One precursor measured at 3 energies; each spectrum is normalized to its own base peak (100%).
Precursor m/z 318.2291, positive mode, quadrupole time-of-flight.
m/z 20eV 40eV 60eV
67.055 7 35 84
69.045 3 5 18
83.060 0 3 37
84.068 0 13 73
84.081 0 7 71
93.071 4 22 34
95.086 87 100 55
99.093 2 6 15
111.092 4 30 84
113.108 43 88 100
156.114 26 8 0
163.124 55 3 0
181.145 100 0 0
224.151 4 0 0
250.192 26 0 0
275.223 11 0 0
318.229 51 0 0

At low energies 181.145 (C9H17N4+) dominates the spectrum; 113.108 (C6H13N2+) does so at high energies.
{"adduct": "[M+H]+", "fragments": "250.192 C14H24N3O+; 181.145 C9H17N4+; 163.124 C10H15N2+; 156.114 C7H14N3O+; 113.108 C6H13N2+; 111.092 C6H11N2+; 99.093 C5H11N2+; 95.086 C7H11+", "formula": "C17H27N5O", "smiles": "CCN1CCN(C(=O)NC(C2CC2)C2CC2)CC1c1ncc[nH]1"}
